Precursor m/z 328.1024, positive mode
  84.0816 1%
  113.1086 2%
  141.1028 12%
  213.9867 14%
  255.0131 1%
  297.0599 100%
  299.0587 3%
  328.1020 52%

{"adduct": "[M+H]+", "neutral_mass": "327.0946", "formula": "C14H22BrN3O", "fragments": "297.0599 C13H18BrN2O+, 213.9867 C8H9BrNO+, 141.1028 C7H13N2O+", "smiles": "CNCC1CCCN1C(=O)c1cc(Br)cn1C(C)C", "name": "({1-[4-bromo-1-(propan-2-yl)-1H-pyrrole-2-carbonyl]pyrrolidin-2-yl}methyl)(methyl)amine", "instrument": "Bruker timsTOF Pro 2", "collision_energy": "20 eV", "ccs": "175.1"}
